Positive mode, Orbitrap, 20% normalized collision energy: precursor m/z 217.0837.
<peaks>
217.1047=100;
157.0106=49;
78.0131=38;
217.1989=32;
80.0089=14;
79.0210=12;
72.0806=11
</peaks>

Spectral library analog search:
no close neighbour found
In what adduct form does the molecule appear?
[M+Na]+
Assigned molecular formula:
C11H14O3
